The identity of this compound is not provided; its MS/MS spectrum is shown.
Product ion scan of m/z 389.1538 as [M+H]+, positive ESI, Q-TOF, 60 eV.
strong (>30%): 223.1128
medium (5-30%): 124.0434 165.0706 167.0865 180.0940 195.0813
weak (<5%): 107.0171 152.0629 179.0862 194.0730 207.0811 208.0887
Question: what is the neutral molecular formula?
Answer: C20H24N2O4S
Question: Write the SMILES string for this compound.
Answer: CC1Cc2cc(-c3ccc(CNC(=O)NCCS(C)(=O)=O)cc3)ccc2O1
Question: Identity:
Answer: 3-(2-methanesulfonylethyl)-1-{[4-(2-methyl-2,3-dihydro-1-benzofuran-5-yl)phenyl]methyl}urea
